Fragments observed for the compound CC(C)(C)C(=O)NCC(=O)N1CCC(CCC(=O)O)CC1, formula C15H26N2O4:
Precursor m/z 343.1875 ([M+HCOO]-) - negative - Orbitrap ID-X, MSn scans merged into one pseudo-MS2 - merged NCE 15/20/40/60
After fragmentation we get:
41.998:4%
100.077:3%
139.088:3%
140.072:33%
156.103:49%
157.098:28%
253.192:5%
297.182:100%
